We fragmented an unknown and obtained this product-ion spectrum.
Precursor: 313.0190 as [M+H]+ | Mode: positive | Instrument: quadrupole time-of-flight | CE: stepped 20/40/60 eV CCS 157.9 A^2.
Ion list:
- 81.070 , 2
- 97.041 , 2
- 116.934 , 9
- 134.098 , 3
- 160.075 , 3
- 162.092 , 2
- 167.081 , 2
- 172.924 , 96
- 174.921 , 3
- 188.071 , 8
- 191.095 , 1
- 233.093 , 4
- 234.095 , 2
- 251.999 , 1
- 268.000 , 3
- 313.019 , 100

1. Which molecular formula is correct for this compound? C12H13BrN2O3
2. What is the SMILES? O=C1NCC2C1CCCN2C(=O)c1occc1Br
